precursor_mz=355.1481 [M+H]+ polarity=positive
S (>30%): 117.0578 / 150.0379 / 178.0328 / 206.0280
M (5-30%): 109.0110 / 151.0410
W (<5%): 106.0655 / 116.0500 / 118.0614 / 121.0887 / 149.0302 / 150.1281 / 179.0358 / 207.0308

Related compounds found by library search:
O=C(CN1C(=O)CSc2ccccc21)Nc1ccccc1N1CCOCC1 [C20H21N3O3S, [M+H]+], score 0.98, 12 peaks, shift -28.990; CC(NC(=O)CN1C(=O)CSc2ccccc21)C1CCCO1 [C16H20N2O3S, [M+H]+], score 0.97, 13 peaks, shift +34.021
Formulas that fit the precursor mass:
C20H22N2O2S (+1.8 ppm), C14H25Cl2FN4O (+5.3 ppm), C11H21F2N6O3P (+7.7 ppm), C15H20F2N6S (-8.5 ppm); 80 CHNOPSFCl formulas within 10 ppm
Formula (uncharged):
C20H22N2O2S
Q: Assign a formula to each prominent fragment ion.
206.0280 C10H8NO2S+; 178.0328 C9H8NOS+; 150.0379 C8H8NS+
Structure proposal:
CCN(C(=O)CN1C(=O)CSc2ccccc21)c1cc(C)ccc1C
Instrument:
Bruker timsTOF Pro 2
Which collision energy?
20/40/60 eV combined
Collision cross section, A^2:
175.6
